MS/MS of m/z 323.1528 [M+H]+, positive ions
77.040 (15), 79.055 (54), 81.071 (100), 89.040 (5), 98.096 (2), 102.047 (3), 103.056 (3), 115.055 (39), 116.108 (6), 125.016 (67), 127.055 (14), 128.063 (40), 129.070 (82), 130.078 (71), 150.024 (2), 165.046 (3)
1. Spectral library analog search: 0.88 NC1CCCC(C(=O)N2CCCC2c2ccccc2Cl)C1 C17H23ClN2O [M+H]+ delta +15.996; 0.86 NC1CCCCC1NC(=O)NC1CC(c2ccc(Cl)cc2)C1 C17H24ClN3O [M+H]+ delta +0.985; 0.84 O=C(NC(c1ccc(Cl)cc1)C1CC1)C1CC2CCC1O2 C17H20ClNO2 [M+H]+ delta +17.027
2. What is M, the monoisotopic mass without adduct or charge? 322.1448
3. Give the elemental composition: C17H23ClN2O2
4. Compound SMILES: C1(c2cccc(Cl)c2)CC(NC(=O)NC2CCC(CO)C2)C1
5. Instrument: Bruker timsTOF Pro 2
6. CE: 60 eV
7. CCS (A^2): 179.6
